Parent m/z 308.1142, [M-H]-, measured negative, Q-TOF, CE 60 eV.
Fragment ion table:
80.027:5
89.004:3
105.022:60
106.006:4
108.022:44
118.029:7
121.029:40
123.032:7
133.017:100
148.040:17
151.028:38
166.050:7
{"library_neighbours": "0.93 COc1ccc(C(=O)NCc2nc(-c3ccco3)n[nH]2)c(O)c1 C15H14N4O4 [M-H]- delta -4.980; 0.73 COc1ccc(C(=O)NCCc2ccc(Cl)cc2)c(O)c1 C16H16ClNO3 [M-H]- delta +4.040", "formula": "C15H19NO6", "fragments": "151.028 C7H5NO3-; 133.017 C7H3NO2-; 121.029 C7H5O2-; 108.022 C6H4O2-; 105.022 C6H3NO-", "smiles": "OC(=O)CC1(NC(=O)c2ccc(OC)cc2O)CCOCC1"}
